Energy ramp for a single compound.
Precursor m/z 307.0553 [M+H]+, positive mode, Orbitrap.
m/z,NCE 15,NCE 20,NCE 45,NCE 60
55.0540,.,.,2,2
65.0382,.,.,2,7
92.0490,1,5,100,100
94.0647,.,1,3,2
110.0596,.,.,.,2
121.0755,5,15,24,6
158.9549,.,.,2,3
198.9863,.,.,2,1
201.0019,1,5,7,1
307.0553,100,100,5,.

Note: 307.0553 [C13H16BrN4+] is the top peak at low CE, replaced by 92.0490 [C6H6N+] once the energy is high.
1. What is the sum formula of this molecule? C13H15BrN4
2. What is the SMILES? Brc1cnn(CC2CN(Cc3cccnc3)C2)c1
